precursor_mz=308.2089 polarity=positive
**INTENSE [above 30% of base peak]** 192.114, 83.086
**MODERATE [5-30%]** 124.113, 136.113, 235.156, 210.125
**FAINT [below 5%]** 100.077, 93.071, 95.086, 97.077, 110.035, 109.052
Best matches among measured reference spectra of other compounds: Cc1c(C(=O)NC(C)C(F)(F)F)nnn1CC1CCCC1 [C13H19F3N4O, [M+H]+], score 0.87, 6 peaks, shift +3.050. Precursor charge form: [M+H]+. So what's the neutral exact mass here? 307.2008. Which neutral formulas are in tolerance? C15H25N5O2 (+2.6 ppm), C14H29NO6 (+7.0 ppm), C12H29N5O2S (-8.4 ppm); 9 CHNOPSFCl formulas within 10 ppm. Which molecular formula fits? C15H25N5O2. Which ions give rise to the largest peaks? 235.156 C12H19N4O+, 192.114 C10H14N3O+, 100.077 C5H10NO+, 83.086 C6H11+. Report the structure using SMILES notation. CNC(=O)CC(C)NC(=O)c1nnn(CC2CCCC2)c1C. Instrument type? Bruker timsTOF Pro 2. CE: 40 eV. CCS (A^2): 181.2.
